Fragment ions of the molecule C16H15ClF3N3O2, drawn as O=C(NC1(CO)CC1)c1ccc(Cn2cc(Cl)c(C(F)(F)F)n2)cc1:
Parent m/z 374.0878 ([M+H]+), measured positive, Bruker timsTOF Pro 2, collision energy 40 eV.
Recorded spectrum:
89.0395 149
105.0341 70
180.9782 43 C5HClF3N2+
189.0220 84
223.0486 47 C11H6F3N2+
224.0558 26
239.0190 194
251.0441 67
259.0252 256 C11H7ClF3N2+
287.0198 999 C12H7ClF3N2O+
